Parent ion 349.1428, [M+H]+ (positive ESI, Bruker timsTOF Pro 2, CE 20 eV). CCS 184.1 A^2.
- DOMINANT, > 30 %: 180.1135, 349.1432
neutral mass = 348.1353
formula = C17H21ClN4O2
smiles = Cc1noc(C2CCCN(CCC(=O)Nc3ccc(Cl)cc3)C2)n1
